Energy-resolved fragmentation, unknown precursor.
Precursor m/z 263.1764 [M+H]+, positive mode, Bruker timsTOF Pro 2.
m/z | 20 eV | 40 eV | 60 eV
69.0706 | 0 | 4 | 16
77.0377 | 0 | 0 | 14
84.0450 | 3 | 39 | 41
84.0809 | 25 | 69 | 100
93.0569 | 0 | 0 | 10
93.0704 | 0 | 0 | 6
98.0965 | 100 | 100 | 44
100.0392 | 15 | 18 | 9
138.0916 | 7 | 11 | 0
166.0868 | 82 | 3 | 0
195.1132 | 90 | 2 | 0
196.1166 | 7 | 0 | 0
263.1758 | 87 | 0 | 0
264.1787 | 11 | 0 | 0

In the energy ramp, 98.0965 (C6H12N+) starts as the base peak and 84.0809 (C5H10N+) ends as it.
Proposed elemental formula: C15H22N2O2. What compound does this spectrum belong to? 4-{5-azaspiro[2.3]hexane-5-carbonyl}-1-cyclopentylpyrrolidin-2-one. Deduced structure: O=C(C1CC(=O)N(C2CCCC2)C1)N1CC2(CC2)C1.
